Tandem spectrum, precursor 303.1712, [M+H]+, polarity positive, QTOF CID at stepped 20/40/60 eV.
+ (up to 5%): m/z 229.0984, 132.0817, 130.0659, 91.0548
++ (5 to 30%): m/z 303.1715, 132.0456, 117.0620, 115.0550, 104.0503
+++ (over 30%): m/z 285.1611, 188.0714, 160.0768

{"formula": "C17H22N2O3", "smiles": "C1CN(C(=O)c2cccc(N3CCCC3=O)c2)CCCC1O"}
